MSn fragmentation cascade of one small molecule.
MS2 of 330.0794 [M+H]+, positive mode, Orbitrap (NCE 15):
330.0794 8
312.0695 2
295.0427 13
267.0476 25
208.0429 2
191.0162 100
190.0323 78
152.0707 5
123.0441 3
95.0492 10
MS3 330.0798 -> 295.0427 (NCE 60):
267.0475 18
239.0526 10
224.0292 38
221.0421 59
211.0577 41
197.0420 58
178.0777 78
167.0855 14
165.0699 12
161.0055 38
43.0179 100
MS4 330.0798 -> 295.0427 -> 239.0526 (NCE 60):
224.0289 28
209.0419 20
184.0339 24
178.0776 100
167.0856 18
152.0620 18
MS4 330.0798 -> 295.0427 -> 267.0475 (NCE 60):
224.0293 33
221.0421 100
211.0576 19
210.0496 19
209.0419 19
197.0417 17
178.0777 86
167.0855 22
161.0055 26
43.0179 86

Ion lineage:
C17H16NO4S+ -(H5NO)-> C17H11O3S+ -(C2O2)-> C15H11OS+
C17H16NO4S+ -(H5NO)-> C17H11O3S+ -(CO)-> C16H11O2S+
formula	C17H15NO4S
smiles	Cc1ccc(CC(=O)NCc2c(C(=O)O)sc3ccccc23)o1
